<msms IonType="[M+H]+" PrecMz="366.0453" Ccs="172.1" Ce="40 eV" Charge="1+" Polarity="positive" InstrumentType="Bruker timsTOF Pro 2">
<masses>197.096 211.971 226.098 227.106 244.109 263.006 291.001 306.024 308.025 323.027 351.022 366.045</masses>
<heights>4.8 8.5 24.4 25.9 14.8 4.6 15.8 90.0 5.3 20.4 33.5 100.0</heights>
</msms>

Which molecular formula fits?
C15H16BrN3O3
Annotate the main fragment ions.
351.022 C14H14BrN3O3+, 306.024 C13H13BrN3O+, 244.109 C13H14N3O2+, 226.098 C13H12N3O+
Sum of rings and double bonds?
9
Chemical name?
methyl 3-(2-bromo-5-methoxyphenyl)-5H,6H,7H,8H-[1,2,4]triazolo[4,3-a]pyridine-7-carboxylate
Top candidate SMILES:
COC(=O)C1CCn2c(nnc2-c2cc(OC)ccc2Br)C1
